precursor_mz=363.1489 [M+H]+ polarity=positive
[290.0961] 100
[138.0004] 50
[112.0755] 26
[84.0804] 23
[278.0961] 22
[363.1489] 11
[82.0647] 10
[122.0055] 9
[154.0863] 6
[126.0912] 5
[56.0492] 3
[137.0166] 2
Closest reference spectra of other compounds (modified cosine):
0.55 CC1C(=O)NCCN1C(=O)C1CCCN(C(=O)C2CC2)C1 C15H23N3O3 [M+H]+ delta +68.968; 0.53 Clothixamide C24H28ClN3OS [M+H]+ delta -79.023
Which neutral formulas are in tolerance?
C25H18N2O (-0.8 ppm), C17H22N4O3S (+1.0 ppm), C14H29ClF2N2S2 (-3.5 ppm); 47 CHNOPSFCl formulas within 5 ppm
What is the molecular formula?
C17H22N4O3S
Fragment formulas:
290.0961 C14H16N3O2S+, 138.0004 C6H4NOS+, 112.0755 C6H10NO+
Key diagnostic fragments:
84.0804 = tetrahydropyridinium (piperidine type)
In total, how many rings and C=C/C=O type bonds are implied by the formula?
9
Proper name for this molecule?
N-({5-[5-(1-ACETYLPIPERIDIN-4-YL)-1,2,4-OXADIAZOL-3-YL]THIOPHEN-2-YL}METHYL)PROPANAMIDE
Any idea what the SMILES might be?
CCC(=O)NCc1ccc(-c2noc(C3CCN(C(C)=O)CC3)n2)s1
Instrument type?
Orbitrap ID-X
Collision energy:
merged NCE 20/30/60
